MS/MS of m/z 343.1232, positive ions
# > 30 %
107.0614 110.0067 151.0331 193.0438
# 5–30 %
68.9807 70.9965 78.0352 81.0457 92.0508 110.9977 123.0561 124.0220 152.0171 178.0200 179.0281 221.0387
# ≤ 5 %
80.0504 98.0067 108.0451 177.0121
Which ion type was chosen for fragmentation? [M+H]+. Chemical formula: C17H18N4O2S. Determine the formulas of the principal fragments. 151.0331 C7H7N2S+, 110.0067 C5H4NS+, 107.0614 C6H7N2+. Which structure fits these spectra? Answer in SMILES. Cc1nc(-c2c(C)noc2C)sc1C(=O)N(C)Cc1ccccn1. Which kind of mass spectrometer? Bruker timsTOF Pro 2. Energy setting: 60 eV. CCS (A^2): 186.4.
